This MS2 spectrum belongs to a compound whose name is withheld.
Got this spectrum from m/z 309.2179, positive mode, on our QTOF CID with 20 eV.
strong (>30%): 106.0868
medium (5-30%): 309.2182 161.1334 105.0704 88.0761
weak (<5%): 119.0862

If [M+H]+ is correct, the neutral compound is 309.2179 - 1.0073 = 308.2106 Da.
Filtering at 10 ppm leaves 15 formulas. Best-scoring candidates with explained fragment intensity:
C17H28N2O3 +2.0 ppm, 100%
C11H29N6O2P +5.4 ppm, 92%
C10H25FN8O2 +7.1 ppm, 92%
C17H28N2O3 was retained as the molecular formula: +2.0 ppm, RDBE 5, best fragment agreement.
So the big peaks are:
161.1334 C12H17+, loss of C5H12N2O3
106.0868 C4H12NO2+, loss of C13H17NO
105.0704 C8H9+, loss of C9H20N2O3
88.0761 C4H10NO+, loss of C13H19NO2
Structural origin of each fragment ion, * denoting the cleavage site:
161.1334 *C(c1ccccc1C)C(C)(C)C
106.0868 *NCC(O)COC
105.0704 *C(*)c1ccccc1C
88.0761 *NCC(*)COC
The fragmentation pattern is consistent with c1(C)ccccc1C(NC(=O)NCC(O)COC)C(C)(C)C, formula C17H28N2O3.
